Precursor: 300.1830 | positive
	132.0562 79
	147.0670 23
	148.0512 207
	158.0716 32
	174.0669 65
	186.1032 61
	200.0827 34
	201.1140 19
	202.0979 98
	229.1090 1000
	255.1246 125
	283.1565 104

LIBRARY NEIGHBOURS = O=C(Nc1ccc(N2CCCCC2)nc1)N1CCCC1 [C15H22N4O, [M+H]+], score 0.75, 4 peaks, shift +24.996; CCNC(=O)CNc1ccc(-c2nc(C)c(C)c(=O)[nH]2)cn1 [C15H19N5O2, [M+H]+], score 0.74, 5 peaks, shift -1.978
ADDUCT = [M+H]+
CANDIDATE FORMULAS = C13H22FN5O2 (-0.1 ppm), C8H23ClFN9 (+2.8 ppm), C16H21N5O (+3.7 ppm), C8H25N7O3S (+5.9 ppm); 15 CHNOPSFCl formulas within 10 ppm
FORMULA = C16H21N5O
SMILES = CC1(c2nc(-c3ccc(N4CCC(N)CC4)nc3)no2)CC1
NAME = 1-{5-[5-(1-methylcyclopropyl)-1,2,4-oxadiazol-3-yl]pyridin-2-yl}piperidin-4-amine
INSTRUMENT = Bruker timsTOF Pro 2
COLLISION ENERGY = 40 eV
